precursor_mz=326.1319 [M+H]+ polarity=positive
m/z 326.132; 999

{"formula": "C18H19N3OS", "instrument": "Orbitrap ID-X", "collision_energy": "NCE 20"}
